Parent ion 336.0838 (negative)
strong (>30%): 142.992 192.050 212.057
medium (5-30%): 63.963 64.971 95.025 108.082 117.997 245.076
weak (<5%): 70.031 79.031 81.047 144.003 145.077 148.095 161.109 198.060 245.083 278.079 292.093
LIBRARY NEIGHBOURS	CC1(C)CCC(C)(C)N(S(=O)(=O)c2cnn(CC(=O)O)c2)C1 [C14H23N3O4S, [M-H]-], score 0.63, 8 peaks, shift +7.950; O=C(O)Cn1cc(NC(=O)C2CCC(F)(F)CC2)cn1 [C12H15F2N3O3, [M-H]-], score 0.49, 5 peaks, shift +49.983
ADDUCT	[M-H]-
FORMULA	C12H17F2N3O4S
PRECURSOR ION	C12H16F2N3O4S-
FRAGMENTS	212.057 C7H12F2NO2S-; 192.050 C7H11FNO2S-; 142.992 C4H3N2O2S-; 117.997 C3H4NO2S-; 64.971 HO2S-
SMILES	CC1CN(S(=O)(=O)c2cnn(CC(=O)O)c2)CC(C)C1(F)F
NAME	2-{4-[(4,4-difluoro-3,5-dimethylpiperidin-1-yl)sulfonyl]-1H-pyrazol-1-yl}acetic acid
INSTRUMENT	Bruker timsTOF Pro 2
COLLISION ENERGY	40 eV
CCS	169.2
